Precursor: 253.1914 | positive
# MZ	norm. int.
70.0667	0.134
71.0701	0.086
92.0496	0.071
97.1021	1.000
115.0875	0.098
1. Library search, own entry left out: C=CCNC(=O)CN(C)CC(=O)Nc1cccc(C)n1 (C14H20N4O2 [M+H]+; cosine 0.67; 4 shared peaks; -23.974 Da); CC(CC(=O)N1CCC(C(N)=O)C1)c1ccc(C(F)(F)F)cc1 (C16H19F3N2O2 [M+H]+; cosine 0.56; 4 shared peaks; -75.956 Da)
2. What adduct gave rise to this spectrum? [M+H]+
3. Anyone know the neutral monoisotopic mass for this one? 252.1838
4. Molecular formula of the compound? C14H24N2O2
5. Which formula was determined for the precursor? C14H25N2O2+
6. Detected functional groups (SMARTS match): amide; pyrrolidine
7. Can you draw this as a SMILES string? CC1(CC(=O)N2CCCC2C(N)=O)CCCCC1
8. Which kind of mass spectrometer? Bruker timsTOF Pro 2
9. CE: 40 eV
10. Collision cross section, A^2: 248.4
